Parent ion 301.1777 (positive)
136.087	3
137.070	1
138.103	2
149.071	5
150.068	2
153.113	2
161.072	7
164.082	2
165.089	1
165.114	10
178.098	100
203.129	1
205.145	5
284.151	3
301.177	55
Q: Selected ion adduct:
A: [M+H]+
Q: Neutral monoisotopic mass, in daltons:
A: 300.1699
Q: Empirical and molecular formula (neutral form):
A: C15H20N6O
Q: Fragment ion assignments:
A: 178.098 C9H12N3O+, 165.114 C8H13N4+, 161.072 C9H9N2O+
Q: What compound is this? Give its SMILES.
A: Cn1nc(C2CC2)nc1CN1CCCC1c1ccc(O)nn1
Q: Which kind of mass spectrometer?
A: Bruker timsTOF Pro 2
Q: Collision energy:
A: 20 eV
Q: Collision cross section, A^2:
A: 169.6
